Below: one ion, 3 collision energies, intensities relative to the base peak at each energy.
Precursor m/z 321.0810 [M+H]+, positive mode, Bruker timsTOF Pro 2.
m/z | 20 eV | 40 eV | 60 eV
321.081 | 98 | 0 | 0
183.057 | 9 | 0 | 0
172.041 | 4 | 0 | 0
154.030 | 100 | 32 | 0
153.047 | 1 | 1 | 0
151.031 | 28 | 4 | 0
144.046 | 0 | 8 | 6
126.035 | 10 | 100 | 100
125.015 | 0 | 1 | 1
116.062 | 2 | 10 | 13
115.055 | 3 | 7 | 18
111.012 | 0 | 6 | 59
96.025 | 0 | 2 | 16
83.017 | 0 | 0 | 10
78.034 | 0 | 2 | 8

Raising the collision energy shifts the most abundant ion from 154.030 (C7H5FNO2+) to 126.035 (C6H5FNO+).
- Label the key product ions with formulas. 154.030 C7H5FNO2+, 151.031 C9H8Cl+, 126.035 C6H5FNO+, 116.062 C9H8+, 115.055 C9H7+, 96.025 C5H3FN+
- Elemental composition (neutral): C16H14ClFN2O2
- Best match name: 2-[3-(3-chlorophenyl)azetidine-1-carbonyl]-3-fluoro-5-methoxypyridine
- Top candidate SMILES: COc1cnc(C(=O)N2CC(c3cccc(Cl)c3)C2)c(F)c1
